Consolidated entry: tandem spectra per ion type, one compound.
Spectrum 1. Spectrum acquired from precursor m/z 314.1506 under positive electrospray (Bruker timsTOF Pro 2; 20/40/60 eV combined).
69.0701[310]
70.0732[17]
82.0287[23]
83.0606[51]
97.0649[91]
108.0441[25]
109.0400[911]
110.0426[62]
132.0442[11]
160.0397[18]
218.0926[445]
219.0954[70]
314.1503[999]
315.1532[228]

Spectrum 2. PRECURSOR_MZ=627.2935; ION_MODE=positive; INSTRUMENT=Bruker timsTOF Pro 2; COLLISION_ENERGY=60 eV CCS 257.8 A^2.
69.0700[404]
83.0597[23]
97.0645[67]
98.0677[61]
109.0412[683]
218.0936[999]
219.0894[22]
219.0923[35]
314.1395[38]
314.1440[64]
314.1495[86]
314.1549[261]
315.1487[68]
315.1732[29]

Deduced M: 313.1433 from 314.1506 as [M+H]+, 313.1431 from 627.2935 as [2M+H]+.
{"formula": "C17H19N3O3", "fragments": "from the [M+H]+ precursor, 218.0926 C11H12N3O2+, 109.0400 C5H5N2O+, 97.0649 C6H9O+, 83.0606 C4H7N2+, 69.0701 C5H9+", "smiles": "C1CCC(C(=O)Oc2ccc(NC(=O)c3cnn(C)c3)cc2)C1"}
